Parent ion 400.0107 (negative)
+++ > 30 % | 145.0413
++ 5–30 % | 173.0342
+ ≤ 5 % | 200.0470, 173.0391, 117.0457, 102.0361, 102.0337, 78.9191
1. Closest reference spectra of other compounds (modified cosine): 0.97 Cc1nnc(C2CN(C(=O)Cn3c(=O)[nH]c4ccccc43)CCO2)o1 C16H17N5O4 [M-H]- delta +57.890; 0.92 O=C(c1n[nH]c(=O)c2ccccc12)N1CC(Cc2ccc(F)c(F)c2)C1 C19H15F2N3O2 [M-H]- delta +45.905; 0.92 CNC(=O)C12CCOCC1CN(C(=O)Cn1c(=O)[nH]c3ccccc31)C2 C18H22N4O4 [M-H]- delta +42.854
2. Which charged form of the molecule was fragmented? [M-H]-
3. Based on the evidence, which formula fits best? C18H13BrFN3O2
4. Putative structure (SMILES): O=C(NC1CC1c1ccc(Br)c(F)c1)c1n[nH]c(=O)c2ccccc12
5. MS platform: Bruker timsTOF Pro 2
6. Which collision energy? 60 eV
7. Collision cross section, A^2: 191.7
